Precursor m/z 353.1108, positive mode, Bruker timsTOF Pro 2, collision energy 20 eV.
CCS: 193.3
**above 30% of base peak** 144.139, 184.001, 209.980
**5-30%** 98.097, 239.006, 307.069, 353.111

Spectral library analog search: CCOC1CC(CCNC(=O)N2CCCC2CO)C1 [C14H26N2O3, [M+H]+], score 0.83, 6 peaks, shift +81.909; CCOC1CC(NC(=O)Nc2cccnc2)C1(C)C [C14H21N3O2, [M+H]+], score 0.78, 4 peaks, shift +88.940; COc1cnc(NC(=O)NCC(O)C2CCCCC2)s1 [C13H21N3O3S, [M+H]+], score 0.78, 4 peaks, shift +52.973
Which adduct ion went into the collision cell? [M+H]+
Composition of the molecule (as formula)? C15H20N4O2S2
The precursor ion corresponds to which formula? C15H21N4O2S2+
Functional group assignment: urea, thiophene
SMILES: CCOC1CC(CCNC(=O)Nc2nnc(-c3ccsc3)s2)C1
